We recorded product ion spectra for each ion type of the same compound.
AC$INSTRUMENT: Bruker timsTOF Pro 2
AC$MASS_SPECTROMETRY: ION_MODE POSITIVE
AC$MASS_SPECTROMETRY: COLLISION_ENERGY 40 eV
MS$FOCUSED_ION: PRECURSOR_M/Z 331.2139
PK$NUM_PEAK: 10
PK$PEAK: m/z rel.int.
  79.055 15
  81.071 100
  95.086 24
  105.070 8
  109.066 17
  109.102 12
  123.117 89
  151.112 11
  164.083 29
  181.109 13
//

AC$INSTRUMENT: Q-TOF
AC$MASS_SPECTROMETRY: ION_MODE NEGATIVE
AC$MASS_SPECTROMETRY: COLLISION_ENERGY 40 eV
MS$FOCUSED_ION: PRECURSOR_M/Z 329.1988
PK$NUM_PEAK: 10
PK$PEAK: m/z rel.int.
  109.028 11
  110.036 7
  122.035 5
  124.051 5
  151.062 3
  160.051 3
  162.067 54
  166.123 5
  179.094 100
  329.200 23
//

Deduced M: 330.2066 from 331.2139 as [M+H]+; 330.2061 from 329.1988 as [M-H]-.
{"formula": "C18H26N4O2", "fragments": "from the [M+H]+ precursor, 164.083 C8H10N3O+, 123.117 C9H15+, 109.066 C7H9O+, 95.086 C7H11+, 81.071 C6H9+", "smiles": "CC(C)=CC1C(C(=O)NC2CCN(c3ncc[nH]c3=O)C2)C1(C)C"}
